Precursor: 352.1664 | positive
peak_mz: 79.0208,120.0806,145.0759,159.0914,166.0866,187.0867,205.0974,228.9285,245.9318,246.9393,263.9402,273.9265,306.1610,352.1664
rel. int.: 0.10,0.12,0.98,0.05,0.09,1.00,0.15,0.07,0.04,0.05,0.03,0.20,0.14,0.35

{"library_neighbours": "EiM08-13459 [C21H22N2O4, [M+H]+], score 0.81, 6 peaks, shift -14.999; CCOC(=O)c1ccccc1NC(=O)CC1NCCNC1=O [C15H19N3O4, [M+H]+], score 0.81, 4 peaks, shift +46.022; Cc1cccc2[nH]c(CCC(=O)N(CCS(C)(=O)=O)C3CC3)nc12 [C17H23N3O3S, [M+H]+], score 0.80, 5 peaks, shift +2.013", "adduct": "[M+H]+", "neutral_mass": "351.1583", "formula": "C20H21N3O3", "neutral_losses": "CH2O2 (formic acid (or H2O + CO)) to 306.1610", "rdbe": "12", "smiles": "Cn1cnc2cc(CCC(=O)NC(Cc3ccccc3)C(=O)O)ccc21", "instrument": "Orbitrap ID-X", "collision_energy": "30% (normalized)"}
